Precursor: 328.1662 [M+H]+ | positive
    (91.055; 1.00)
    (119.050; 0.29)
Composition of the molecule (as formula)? C18H21N3O3. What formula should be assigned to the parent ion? C18H22N3O3+. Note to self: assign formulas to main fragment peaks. 119.050 C8H7O+, 91.055 C7H7+. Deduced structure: Cc1cccc(C(=O)N2CCOC(C)C2c2nc(C3CC3)no2)c1. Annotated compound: (2R,3S)-3-(3-cyclopropyl-1,2,4-oxadiazol-5-yl)-2-methyl-4-(3-methylbenzoyl)morpholine. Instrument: Bruker timsTOF Pro 2. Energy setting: 60 eV. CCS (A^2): 179.6.
